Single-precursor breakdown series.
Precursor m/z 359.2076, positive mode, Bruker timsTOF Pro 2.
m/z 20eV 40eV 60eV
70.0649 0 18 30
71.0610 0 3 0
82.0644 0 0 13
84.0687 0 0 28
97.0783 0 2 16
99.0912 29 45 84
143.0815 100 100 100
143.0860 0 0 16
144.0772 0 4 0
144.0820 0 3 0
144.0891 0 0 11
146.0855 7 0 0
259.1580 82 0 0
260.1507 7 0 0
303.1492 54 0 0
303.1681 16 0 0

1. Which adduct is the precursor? [M+H]+
2. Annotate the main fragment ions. 144.0891 C6H12N2O2+; 143.0815 C6H11N2O2+; 99.0912 C5H11N2+; 84.0687 C4H8N2+; 82.0644 C5H8N+; 70.0649 C4H8N+
3. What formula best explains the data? C19H26N4O3
4. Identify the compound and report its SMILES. CC(C)(C)OC(=O)N1CCN(Cc2nnc(Cc3ccccc3)o2)CC1
